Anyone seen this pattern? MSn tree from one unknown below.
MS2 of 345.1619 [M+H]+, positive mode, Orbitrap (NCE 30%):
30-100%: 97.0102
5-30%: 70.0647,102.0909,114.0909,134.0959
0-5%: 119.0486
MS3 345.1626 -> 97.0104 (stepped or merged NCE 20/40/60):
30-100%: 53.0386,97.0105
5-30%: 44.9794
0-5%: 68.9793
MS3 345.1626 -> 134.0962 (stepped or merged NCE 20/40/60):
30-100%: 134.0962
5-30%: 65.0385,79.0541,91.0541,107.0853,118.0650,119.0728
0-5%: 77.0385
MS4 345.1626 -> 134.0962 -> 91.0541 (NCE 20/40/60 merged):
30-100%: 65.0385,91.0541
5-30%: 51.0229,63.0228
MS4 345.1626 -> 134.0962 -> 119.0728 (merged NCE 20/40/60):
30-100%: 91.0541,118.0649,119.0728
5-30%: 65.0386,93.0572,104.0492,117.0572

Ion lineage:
C19H25N2O2S+ -(C14H20N2O2)-> C5H5S+
Top-ranked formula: C19H24N2O2S. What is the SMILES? C1CC(N(Cc2cccs2)C(=O)Nc2ccc(C)c(C)c2)CCO1.
